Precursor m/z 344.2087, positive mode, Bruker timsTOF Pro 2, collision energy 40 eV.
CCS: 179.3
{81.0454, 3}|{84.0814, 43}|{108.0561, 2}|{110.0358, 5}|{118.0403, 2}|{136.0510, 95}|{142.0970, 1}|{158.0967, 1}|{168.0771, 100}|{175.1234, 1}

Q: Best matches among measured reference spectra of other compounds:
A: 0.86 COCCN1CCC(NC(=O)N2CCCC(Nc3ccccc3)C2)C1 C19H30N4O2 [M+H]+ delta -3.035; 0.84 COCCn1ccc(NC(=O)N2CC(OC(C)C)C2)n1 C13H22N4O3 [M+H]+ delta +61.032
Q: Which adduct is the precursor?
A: [M+H]+
Q: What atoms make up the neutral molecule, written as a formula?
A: C18H25N5O2
Q: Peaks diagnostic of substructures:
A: 84.0814 = tetrahydropyridinium (piperidine type)
Q: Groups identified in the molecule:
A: methoxy, aniline nitrogen, urea, benzene ring, piperidine, pyrazole
Q: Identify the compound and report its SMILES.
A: COCCn1ccc(NC(=O)N2CCCC(Nc3ccccc3)C2)n1
